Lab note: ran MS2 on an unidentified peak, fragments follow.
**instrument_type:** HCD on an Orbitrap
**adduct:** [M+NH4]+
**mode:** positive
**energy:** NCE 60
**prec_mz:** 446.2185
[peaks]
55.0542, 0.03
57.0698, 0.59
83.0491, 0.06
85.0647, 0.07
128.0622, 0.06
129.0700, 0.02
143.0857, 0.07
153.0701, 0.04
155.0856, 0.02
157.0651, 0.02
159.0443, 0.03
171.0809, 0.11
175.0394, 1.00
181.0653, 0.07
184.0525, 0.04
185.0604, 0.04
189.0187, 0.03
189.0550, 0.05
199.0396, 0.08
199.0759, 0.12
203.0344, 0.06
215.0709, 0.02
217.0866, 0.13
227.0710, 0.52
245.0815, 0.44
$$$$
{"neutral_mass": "428.1835", "diagnostic_ions": "57.0698 = butyl cation", "formula": "C24H28O7", "groups": "ester; benzene ring", "smiles": "CC(C)=CC(=O)OC1c2c(ccc3ccc(=O)oc23)OC(C)(C)C1OC(=O)CC(C)C", "name": "[8,8-dimethyl-10-(3-methylbut-2-enoyloxy)-2-oxo-9,10-dihydropyrano[2,3-f]chromen-9-yl] 3-methylbutanoate", "reported_from": "Glehnia littoralis"}
